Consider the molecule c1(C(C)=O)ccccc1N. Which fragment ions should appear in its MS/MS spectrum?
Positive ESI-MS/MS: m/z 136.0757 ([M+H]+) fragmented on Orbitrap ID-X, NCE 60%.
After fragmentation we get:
43.018 / 12.1 (C2H3O+); 65.038 / 13.4; 91.054 / 100.0 (C7H7+); 94.065 / 2.6 (C6H8N+); 95.049 / 3.3;
117.057 / 15.3 (C8H7N+); 118.065 / 7.8 (C8H8N+)
